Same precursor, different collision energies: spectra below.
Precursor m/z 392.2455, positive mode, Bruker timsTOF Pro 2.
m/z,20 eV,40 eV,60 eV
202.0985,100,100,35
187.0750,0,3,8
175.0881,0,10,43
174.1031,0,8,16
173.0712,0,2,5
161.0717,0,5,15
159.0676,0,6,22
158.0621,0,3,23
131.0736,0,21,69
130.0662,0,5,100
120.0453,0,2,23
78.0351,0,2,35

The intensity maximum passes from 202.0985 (C11H12N3O+) at low energy to 130.0662 (C9H8N+) at high energy.
Q: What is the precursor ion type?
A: [M+H]+
Q: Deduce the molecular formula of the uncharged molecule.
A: C23H29N5O
Q: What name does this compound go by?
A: 1-{[1,3-dimethyl-5-(pyridin-3-yloxy)-1H-pyrazol-4-yl]methyl}-4-(2,5-dimethylphenyl)piperazine
Q: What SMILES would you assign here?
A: n1(C)nc(C)c(CN2CCN(c3cc(C)ccc3C)CC2)c1Oc1cccnc1
